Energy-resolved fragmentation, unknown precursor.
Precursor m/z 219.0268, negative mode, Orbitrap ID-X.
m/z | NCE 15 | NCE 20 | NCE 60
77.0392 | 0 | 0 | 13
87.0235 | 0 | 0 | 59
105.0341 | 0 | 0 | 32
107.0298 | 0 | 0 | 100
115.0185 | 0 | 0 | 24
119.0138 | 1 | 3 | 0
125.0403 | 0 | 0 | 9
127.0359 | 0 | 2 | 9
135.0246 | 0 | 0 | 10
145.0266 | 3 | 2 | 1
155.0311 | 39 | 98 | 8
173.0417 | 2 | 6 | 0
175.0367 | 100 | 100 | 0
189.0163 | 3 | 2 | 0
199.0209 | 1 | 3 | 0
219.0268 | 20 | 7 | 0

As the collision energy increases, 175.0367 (C8H6F3O-) gives way to 107.0298 (C7H4F-) as the dominant ion.
{"adduct": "[M-H]-", "fragments": "175.0367 C8H6F3O-; 155.0311 C8H5F2O-; 135.0246 C8H4FO-; 115.0185 C8H3O-; 107.0298 C7H4F-; 105.0341 C7H5O-; 87.0235 C7H3-; 77.0392 C6H5-", "formula": "C9H7F3O3", "name": "3-(Trifluoromethyl)mandelic acid", "smiles": "O=C(O)C(O)c1cccc(C(F)(F)F)c1"}
